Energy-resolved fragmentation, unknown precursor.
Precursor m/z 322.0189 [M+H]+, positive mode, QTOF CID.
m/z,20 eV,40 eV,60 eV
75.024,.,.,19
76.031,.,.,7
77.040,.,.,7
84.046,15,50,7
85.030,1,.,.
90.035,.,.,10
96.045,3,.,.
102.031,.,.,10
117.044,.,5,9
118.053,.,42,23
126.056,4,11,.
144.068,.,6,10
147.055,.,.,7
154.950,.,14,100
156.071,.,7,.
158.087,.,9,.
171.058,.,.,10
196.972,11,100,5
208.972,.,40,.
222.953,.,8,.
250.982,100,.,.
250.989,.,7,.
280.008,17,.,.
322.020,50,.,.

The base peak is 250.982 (C10H8BrN2O+) when the collision energy is low and 154.950 (C6H4Br+) when it is high.
Question: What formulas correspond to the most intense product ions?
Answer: 280.008 C11H11BrN3O+; 250.982 C10H8BrN2O+; 208.972 C8H6BrN2+; 196.972 C7H6BrN2+; 154.950 C6H4Br+; 118.053 C7H6N2+; 84.046 C4H6NO+; 75.024 C6H3+
Question: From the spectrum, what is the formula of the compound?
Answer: C13H12BrN3O2
Question: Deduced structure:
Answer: CC(=O)N1CC(c2nc(-c3ccccc3Br)no2)C1
